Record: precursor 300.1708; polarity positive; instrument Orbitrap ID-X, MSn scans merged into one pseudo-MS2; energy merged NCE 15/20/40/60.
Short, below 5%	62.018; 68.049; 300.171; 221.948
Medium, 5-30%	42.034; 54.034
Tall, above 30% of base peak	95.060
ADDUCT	[M+H]+
CANDIDATE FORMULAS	C17H21N3O2 (+0.5 ppm), C10H21N9S (-1.8 ppm), C12H24F3N3S (-2.6 ppm), C12H21F4N3O (+4.8 ppm); 11 CHNOPSFCl formulas within 5 ppm
FORMULA	C17H21N3O2
FRAGMENTS	95.060 C5H7N2+, 54.034 C3H4N+, 42.034 C2H4N+
SMILES	Cn1cc(CNCC2CCCc3ccc(C(=O)O)cc32)cn1
